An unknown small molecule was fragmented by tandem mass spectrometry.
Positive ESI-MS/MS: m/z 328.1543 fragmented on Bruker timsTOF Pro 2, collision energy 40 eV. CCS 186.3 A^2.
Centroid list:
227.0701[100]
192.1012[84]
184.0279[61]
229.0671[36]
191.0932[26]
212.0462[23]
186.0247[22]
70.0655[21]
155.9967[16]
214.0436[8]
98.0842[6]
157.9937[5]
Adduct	[M+H]+
Formula	C14H22ClN5O2
Smiles	CC(C)CNC(=O)CN1CCN(c2cn[nH]c(=O)c2Cl)CC1
